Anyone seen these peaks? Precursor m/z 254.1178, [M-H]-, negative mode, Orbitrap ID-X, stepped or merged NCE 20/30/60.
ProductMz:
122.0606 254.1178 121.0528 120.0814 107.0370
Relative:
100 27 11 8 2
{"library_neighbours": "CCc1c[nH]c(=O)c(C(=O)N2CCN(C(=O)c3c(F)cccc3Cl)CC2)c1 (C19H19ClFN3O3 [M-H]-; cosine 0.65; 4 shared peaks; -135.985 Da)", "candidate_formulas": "C8H21N3O4S (-0.8 ppm), C11H17F4NO (+1.8 ppm), C16H17NO2 (-3.3 ppm), C7H19FN5O2P (-3.8 ppm); 9 CHNOPSFCl formulas within 5 ppm", "formula": "C16H17NO2", "fragments": "122.0606 C7H8NO-; 121.0528 C7H7NO-; 120.0814 C8H10N-", "smiles": "c1ccc(CCC(=O)Nc2cc(C)ccc2O)cc1"}
